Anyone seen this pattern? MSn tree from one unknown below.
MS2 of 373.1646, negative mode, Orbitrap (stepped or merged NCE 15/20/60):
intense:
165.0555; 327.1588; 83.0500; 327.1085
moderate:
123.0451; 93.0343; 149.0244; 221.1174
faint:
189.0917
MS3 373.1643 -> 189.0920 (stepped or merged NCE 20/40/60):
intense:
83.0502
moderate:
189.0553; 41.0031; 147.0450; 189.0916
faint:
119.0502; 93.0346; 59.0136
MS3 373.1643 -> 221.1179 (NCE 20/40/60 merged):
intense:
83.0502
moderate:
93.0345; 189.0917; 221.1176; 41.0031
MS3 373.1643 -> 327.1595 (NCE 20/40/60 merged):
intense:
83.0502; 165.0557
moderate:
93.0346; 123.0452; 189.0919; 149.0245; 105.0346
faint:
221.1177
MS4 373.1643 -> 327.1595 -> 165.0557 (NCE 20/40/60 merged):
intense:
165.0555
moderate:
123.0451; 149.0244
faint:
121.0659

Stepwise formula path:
C21H25O6- -(C9H12O4)-> C12H13O2-
C21H25O6- -(C8H8O3)-> C13H17O3-
C21H25O6- -(CH2O2)-> C20H23O4-
- Which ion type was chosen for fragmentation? [M+HCOO]-
- Neutral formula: C20H24O4
- Report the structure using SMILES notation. COC(CCc1ccc(O)cc1)CC(=O)CCc1ccc(O)cc1
